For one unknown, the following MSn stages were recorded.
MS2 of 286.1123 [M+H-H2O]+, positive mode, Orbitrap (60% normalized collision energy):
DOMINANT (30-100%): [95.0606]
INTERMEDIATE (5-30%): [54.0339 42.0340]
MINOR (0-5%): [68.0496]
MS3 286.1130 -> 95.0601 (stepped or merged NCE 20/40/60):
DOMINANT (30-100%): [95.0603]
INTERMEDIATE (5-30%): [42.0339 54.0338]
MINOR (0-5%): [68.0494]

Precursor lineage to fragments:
C14H16N5S+ -(C9H9N3S)-> C5H7N2+
Q: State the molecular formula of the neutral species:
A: C14H17N5OS
Q: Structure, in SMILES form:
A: s1cccc1C(C)(O)Cc1cn(Cc2cnn(C)c2)nn1
